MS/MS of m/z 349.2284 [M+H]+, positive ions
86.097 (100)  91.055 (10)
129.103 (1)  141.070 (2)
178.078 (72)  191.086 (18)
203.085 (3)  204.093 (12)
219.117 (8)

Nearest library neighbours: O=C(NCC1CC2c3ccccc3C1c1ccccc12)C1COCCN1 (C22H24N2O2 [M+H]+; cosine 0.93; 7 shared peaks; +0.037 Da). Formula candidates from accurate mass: C20H29FN2O2 (-0.5 ppm), C15H30ClFN6 (+1.9 ppm), C23H28N2O (+2.8 ppm), C18H34FO3P (-5.3 ppm), C20H32N2OS (-6.9 ppm); 19 CHNOPSFCl formulas within 10 ppm. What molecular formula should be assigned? C23H28N2O. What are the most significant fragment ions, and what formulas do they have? 219.117 C17H15+, 204.093 C16H12+, 203.085 C16H11+, 191.086 C15H11+, 178.078 C14H10+, 91.055 C7H7+, 86.097 C5H12N+. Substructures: amide; tertiary amine; benzene ring. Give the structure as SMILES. CC(C)N(C)CC(=O)NCC1CC2c3ccccc3C1c1ccccc12. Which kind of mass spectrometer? Bruker timsTOF Pro 2. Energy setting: 60 eV. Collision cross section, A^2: 189.3.
